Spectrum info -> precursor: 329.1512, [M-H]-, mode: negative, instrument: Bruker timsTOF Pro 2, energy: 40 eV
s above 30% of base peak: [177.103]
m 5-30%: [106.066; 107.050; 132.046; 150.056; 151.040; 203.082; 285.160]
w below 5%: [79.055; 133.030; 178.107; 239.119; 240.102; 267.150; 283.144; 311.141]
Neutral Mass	330.1580
Neutral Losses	CO2 (carbon dioxide) to 285.160
Formula	C18H22N2O4
Rdbe	9
Smiles	OC(=O)C1CC=CCC1C(=O)Nc1cc(C(=O)NCC)ccc1C
